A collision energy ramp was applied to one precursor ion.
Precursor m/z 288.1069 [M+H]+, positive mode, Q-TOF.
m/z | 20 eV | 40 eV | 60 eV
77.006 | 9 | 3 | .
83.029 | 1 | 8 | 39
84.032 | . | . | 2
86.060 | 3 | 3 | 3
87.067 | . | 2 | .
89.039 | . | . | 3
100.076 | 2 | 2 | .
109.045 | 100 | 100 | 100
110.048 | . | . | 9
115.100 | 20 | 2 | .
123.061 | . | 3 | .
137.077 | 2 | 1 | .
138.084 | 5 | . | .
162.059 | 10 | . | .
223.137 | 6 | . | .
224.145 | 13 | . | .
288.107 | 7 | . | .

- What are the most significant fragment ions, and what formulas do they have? 115.100 C6H13NO+, 109.045 C7H6F+
- Formula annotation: C13H18FNO3S
- What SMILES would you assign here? CCCNC(=O)C(C)S(=O)(=O)Cc1cccc(F)c1
